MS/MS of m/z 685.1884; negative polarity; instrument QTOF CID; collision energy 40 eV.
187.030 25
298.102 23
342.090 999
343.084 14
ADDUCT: [2M-H]-
NEUTRAL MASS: 343.0975
FORMULA: C19H18ClNO3
RDBE: 11
NAME: 2-({4-chloro-[1,1'-biphenyl]-3-yl}formamido)-3-cyclopropylpropanoic acid
SMILES: O=C(NC(CC1CC1)C(=O)O)c1cc(-c2ccccc2)ccc1Cl
